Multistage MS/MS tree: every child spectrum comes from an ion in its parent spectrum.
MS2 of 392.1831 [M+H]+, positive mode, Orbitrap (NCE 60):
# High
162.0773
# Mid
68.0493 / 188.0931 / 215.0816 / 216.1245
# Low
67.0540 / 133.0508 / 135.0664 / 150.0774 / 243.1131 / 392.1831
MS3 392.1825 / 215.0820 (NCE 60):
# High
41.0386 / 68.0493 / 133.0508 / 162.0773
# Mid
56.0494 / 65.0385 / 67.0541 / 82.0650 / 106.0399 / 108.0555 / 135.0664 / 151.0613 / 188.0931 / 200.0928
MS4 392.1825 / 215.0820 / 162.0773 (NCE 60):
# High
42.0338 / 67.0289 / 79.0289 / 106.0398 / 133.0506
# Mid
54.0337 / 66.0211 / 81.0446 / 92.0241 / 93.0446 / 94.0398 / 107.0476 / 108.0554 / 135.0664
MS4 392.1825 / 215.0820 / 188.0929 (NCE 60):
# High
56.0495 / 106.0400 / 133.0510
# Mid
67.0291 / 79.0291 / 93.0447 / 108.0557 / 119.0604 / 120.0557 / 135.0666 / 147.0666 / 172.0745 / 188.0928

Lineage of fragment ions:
C20H22N7O2+, minus C8H11N5 gives C12H11N2O2+
What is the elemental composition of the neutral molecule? C20H21N7O2. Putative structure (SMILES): C1CC(N2CC(=O)N(c3ccccc3)C2=O)CCN1c1ncnc2ncn(C)c12. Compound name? 1-[1-(7-methyl-7H-purin-6-yl)piperidin-4-yl]-3-phenylimidazolidine-2,4-dione.
